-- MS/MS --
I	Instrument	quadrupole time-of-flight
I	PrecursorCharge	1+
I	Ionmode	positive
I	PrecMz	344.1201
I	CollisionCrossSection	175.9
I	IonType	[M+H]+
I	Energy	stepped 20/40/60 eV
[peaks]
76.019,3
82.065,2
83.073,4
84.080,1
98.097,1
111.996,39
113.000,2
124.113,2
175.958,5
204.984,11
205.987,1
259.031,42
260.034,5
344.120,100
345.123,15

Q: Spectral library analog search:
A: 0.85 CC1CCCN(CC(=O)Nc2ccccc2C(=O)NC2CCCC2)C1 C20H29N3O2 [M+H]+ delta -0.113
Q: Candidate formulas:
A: C8H22ClN9S2 (0.0 ppm), C15H22ClN3O2S (+2.0 ppm), C15H19ClFN3O3 (+8.5 ppm); 72 CHNOPSFCl formulas within 10 ppm
Q: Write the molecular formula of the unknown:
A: C15H22ClN3O2S
Q: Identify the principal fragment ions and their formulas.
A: 259.031 C10H12ClN2O2S+; 175.958 C5H3ClNO2S+; 111.996 C5H3ClN+
Q: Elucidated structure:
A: N1(S(=O)(=O)c2cncc(Cl)c2)CCCC(N2CCCCC2)C1
